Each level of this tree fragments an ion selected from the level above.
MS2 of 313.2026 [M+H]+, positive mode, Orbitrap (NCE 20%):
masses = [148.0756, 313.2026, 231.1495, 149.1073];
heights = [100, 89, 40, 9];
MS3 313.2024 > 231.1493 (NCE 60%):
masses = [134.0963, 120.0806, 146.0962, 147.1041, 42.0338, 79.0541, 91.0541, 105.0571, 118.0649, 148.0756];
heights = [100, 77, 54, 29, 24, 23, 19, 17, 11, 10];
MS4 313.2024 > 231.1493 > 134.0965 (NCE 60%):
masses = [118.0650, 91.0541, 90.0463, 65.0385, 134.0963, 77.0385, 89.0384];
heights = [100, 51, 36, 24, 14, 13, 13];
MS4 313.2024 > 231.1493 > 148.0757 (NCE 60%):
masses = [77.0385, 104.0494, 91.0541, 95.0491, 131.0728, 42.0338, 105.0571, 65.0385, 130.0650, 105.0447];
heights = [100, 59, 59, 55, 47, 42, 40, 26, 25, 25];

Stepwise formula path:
C18H25N4O+ -(C4H6N2)-> C14H19N2O+ -(C5H7NO)-> C9H12N+
C18H25N4O+ -(C4H6N2)-> C14H19N2O+ -(C5H9N)-> C9H10NO+
Q: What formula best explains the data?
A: C18H24N4O
Q: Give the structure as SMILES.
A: CN(C)c1cccc(C(=O)N2CCCCC2c2ccnn2C)c1
